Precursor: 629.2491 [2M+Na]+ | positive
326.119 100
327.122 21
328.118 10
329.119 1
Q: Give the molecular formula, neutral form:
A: C17H21NO2S
Q: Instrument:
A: Bruker timsTOF Pro 2
Q: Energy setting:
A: 40 eV
Q: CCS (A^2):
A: 247.3
